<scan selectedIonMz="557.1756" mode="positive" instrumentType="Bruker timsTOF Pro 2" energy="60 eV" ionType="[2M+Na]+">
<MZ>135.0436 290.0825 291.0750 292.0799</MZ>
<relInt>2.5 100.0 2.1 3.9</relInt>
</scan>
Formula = C13H17NO3S
Smiles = O=C(O)CC1CCCCC1NC(=O)c1cccs1
Name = 2-[(1S,2S)-2-(thiophene-2-amido)cyclohexyl]acetic acid
